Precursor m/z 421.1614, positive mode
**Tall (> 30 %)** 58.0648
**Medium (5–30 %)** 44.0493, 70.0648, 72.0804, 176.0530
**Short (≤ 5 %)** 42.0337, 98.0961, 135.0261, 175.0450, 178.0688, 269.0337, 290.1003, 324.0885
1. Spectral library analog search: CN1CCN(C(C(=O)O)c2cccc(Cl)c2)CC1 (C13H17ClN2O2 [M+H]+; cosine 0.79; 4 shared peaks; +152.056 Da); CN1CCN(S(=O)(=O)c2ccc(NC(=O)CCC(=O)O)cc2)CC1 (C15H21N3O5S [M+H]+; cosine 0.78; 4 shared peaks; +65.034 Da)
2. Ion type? [M+H]+
3. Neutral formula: C21H28N2O3S2
4. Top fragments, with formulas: 70.0648 C4H8N+; 58.0648 C3H8N+; 44.0493 C2H6N+
5. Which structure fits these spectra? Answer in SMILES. CN1CCC(O)(c2ccsc2C(=O)c2sccc2C2(O)CCN(C)CC2)CC1
6. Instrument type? Orbitrap ID-X
7. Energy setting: NCE 60
